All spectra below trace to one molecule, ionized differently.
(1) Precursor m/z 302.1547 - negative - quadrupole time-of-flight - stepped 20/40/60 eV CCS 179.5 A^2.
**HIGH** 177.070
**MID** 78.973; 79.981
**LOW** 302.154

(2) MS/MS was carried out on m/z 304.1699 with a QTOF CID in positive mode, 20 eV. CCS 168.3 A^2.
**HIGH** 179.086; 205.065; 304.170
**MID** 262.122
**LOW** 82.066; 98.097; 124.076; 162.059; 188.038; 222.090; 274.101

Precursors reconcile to 303.1620 from 302.1547 as [M-H]-; 303.1626 from 304.1699 as [M+H]+.
- Assigned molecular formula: C13H25N3O3S
- Annotated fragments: from the [M+H]+ precursor, 262.122 C10H20N3O3S+, 205.065 C7H13N2O3S+, 188.038 C7H10NO3S+, 179.086 C6H15N2O2S+, 124.076 C7H10NO+
- Canonical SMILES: C=CCC(CC)NC(=O)N1CCC(CS(N)(=O)=O)CC1
